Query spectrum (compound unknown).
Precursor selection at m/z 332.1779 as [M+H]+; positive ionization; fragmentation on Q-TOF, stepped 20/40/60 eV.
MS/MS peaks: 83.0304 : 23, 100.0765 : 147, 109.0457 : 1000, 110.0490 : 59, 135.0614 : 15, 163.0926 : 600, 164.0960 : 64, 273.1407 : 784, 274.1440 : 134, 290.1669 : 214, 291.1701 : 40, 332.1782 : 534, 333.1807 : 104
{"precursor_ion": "C18H23FN3O2+", "fragments": "290.1669 C16H21FN3O+; 273.1407 C16H18FN2O+; 163.0926 C11H12F+; 109.0457 C7H6F+; 100.0765 C5H10NO+", "neutral_losses": "C2H2O (ketene) to 290.1669", "diagnostic_ions": "109.0457 = fluorobenzyl", "formula": "C18H22FN3O2", "smiles": "CC(=O)NC(C)(C)c1noc(C2(c3ccc(F)cc3)CCCC2)n1"}
